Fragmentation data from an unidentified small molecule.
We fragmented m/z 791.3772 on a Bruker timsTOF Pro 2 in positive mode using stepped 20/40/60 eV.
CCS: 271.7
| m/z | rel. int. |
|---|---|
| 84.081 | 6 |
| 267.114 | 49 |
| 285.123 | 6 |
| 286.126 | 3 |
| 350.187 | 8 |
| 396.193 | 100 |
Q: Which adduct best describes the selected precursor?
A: [2M+H]+
Q: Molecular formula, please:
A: C22H25N3O4
Q: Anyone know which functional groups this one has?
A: carboxylic acid, amide, benzene ring, pyridine, piperidine
Q: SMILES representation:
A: C(=O)(c1cccc(NC(=O)C(C)(C)c2cccnc2)c1)N1CCCCC1C(=O)O
